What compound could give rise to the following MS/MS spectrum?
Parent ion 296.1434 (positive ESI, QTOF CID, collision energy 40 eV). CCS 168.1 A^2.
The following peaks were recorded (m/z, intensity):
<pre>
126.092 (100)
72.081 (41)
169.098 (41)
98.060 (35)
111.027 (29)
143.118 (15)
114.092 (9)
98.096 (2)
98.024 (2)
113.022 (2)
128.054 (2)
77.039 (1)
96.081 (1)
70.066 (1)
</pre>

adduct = [M+H]+
formula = C14H21N3O2S
smiles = O=C(NCCC(=O)N1CCCC1)NCCc1cccs1
